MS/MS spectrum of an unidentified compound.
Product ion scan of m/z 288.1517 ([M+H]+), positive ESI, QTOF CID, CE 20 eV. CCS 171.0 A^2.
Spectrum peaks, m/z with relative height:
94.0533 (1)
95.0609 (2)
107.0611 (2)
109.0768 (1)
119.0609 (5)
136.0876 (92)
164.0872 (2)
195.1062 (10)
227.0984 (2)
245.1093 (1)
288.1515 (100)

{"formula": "C16H18FN3O", "smiles": "Cc1cc(C2CN(Cc3ncccn3)CCO2)ccc1F"}
